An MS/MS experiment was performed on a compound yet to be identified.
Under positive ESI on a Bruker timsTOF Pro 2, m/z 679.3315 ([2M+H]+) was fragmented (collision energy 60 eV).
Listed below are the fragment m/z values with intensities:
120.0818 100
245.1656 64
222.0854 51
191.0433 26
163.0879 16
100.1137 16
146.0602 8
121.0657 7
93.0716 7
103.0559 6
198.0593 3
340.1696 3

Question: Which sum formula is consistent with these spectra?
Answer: C16H25N3O3S
Question: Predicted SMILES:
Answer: CNS(=O)(=O)Cc1ccc(CNC(=O)NC2CCCCC2)cc1
Question: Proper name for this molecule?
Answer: 1-cyclohexyl-3-({4-[(methylsulfamoyl)methyl]phenyl}methyl)urea
